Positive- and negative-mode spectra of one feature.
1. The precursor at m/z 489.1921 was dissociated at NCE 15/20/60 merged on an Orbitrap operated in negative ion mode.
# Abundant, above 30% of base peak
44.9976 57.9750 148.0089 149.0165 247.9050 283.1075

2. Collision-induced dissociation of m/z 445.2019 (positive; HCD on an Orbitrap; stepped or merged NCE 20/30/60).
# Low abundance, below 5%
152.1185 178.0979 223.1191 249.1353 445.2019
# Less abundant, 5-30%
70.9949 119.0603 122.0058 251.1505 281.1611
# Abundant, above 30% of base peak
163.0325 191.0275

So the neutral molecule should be 444.1939 from 489.1921 as [M+HCOO]-, 444.1946 from 445.2019 as [M+H]+.
FORMULA	C21H28N6O3S
FRAGMENTS	from the [M+H]+ precursor, 281.1611 C13H21N4O3+, 251.1505 C12H19N4O2+, 191.0275 C9H7N2OS+, 163.0325 C8H7N2S+
SMILES	CCn1c(C2CCN(C(=O)c3sc(-n4cccc4)nc3C)CC2)nn(CCOC)c1=O
